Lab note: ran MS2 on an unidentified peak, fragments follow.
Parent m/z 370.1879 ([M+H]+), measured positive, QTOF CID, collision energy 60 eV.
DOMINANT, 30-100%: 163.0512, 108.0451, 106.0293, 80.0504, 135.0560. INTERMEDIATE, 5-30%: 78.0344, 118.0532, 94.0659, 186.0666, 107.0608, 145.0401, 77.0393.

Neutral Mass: 369.1801
Precursor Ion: C19H24N5O3+
Fragments: 163.0512 C8H7N2O2+, 135.0560 C7H7N2O+, 118.0532 C7H6N2+, 108.0451 C6H6NO+, 106.0293 C6H4NO+, 94.0659 C6H8N+, 80.0504 C5H6N+, 78.0344 C5H4N+
Formula: C19H23N5O3
Rdbe: 11
Smiles: CNC(=O)c1ccc(C(=O)N2CCC3CCC32c2nnc(C(C)C)o2)cn1
